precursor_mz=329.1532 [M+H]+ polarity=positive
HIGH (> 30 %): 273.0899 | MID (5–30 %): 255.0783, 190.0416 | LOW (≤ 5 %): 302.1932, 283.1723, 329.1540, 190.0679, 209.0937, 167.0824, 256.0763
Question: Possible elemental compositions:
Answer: C14H26ClFO5 (+2.0 ppm), C16H17FN6O (+3.5 ppm), C20H21FO3 (-4.7 ppm), C15H21FN2O5 (+7.5 ppm), C14H27Cl2FN2O (-7.7 ppm); 49 CHNOPSFCl formulas within 10 ppm
Question: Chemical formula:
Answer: C16H17FN6O
Question: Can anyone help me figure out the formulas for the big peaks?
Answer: 273.0899 C12H10FN6O+; 255.0783 C12H8FN6+; 190.0416 C9H5FN3O+
Question: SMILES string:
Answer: CC(C)(C)n1ccc(NC(=O)c2cnn(-c3ccc(F)cc3)n2)n1
Question: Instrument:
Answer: Bruker timsTOF Pro 2
Question: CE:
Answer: 20 eV
Question: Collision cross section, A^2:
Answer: 174.7
